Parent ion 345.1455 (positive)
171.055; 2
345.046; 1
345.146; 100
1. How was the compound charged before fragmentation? [M+H]+
2. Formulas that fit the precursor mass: C19H24N2S2 (+0.4 ppm), C19H16N6O (-1.0 ppm), C24H18F2 (+1.6 ppm), C10H22ClFN6O4 (+2.1 ppm), C21H25ClS (+4.9 ppm); 34 CHNOPSFCl formulas within 5 ppm
3. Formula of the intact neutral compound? C19H16N6O
4. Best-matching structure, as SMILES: Cc1nc(-c2cccc(NC(=O)c3ccc(-n4ccnc4)cc3)c2)n[nH]1
5. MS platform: Orbitrap ID-X
6. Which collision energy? 20% (normalized)
